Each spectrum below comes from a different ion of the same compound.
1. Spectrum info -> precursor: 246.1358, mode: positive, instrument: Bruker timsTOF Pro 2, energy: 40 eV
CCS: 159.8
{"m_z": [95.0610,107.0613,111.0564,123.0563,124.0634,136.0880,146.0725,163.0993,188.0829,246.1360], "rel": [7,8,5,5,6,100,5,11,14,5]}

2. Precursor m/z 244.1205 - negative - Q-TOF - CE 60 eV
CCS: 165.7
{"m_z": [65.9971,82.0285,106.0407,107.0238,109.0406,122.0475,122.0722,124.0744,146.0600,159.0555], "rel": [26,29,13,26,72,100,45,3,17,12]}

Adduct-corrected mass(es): 245.1285 from 246.1358 as [M+H]+, 245.1278 from 244.1205 as [M-H]-.
Formula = C12H15N5O
Fragments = from the [M+H]+ precursor, 136.0880 C7H10N3+; 123.0563 C6H7N2O+; 111.0564 C5H7N2O+; 107.0613 C6H7N2+; 95.0610 C5H7N2+
Smiles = Cc1cc(NCc2nc(C)cc(=O)[nH]2)nc(C)n1
